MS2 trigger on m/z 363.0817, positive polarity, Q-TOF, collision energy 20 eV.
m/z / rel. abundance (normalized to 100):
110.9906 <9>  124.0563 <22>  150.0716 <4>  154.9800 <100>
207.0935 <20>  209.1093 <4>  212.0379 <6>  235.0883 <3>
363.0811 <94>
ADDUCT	[M+H]+
FORMULA	C17H15FN2O4S
SMILES	OC(=O)c1ccc(C(=O)N(C)C2CCN(c3ccccc3F)C2=O)s1
